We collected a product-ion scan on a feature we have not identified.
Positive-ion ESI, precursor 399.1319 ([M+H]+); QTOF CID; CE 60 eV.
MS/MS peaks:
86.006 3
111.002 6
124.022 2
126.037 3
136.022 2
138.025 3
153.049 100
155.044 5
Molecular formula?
C20H22N4OS2
Suggested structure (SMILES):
Cc1ccc(Cc2sc(NC(=O)C3CCCN3c3nccs3)nc2C)cc1
